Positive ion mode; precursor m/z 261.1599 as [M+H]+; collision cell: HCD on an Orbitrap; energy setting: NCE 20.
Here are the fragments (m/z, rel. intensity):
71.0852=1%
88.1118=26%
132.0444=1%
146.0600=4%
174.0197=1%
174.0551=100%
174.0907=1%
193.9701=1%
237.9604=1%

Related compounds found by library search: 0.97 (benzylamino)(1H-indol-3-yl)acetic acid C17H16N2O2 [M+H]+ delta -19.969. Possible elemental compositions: C15H20N2O2 (+0.6 ppm), C8H20N8S (-2.1 ppm), C12H21FN2O3 (-3.8 ppm), C10H21ClN6 (+3.8 ppm). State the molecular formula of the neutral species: C15H20N2O2. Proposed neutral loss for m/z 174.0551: C5H13N. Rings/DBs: 7. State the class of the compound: Indoles and derivatives / Indolyl carboxylic acids and derivatives. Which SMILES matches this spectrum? c1ccc2[nH]cc(C(NCCC(C)C)C(=O)O)c2c1.
